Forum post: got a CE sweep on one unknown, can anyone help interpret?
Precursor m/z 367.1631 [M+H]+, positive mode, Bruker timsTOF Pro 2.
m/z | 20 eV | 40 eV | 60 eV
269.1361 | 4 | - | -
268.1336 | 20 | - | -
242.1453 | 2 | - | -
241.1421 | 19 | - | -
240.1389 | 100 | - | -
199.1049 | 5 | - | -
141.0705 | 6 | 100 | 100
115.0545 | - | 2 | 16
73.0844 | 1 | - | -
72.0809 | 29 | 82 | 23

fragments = 268.1336 C17H18NO2+; 72.0809 C4H10N+
formula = C19H21F3N2O2
smiles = N(C(=O)Cc1cccc2ccccc12)C(C(=O)NCC(F)(F)F)C(C)C
